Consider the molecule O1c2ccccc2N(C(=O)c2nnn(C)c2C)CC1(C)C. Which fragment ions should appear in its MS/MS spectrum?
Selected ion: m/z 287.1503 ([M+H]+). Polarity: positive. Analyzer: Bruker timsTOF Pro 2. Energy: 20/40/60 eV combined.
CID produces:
- TALL (30-100%): 124.051 [C5H6N3O+], 231.150, 287.151 [C15H19N4O2+]
- MEDIUM (5-30%): 68.050 [C4H6N+], 117.058 [C8H7N+], 120.045 [C7H6NO+], 146.060 [C9H8NO+], 158.061 [C10H8NO+], 160.075 [C10H10NO+], 174.090, 175.087, 176.095, 204.090, 214.123, 259.145
